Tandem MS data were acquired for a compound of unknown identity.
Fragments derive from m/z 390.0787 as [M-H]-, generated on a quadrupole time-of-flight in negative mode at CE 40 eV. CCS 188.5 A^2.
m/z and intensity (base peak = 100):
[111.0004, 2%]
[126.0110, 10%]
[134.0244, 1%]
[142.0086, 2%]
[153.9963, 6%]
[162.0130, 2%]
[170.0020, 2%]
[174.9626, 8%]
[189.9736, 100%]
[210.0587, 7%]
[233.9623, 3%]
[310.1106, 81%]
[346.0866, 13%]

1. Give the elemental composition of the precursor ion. C16H21ClNO6S-
2. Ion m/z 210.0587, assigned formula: C10H12NO2S-
3. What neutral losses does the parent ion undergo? CO2 (carbon dioxide) to 346.0866
4. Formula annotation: C16H22ClNO6S
5. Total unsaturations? 6
6. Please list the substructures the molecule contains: carboxylic acid, alcohol, sulfonamide, benzene ring, aryl chloride
7. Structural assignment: CC(C)(CNS(=O)(=O)c1ccc(C(=O)O)c(Cl)c1)C1(O)CCOCC1
